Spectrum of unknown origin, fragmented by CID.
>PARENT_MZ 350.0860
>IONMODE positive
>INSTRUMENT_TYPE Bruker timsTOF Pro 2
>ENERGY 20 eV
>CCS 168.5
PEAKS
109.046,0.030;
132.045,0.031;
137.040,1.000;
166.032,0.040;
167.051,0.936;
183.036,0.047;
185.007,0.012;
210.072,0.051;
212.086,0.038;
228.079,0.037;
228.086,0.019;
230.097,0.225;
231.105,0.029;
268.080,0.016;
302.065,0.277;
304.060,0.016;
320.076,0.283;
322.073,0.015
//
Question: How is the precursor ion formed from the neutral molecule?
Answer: [M+H]+
Question: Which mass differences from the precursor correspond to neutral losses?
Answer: CH2O (formaldehyde) to 320.076
Question: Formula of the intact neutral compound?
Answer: C17H16FNO4S
Question: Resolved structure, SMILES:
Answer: c1cccc(NC(=O)CS(=O)Cc2cc(F)cc3c2OCOC3)c1
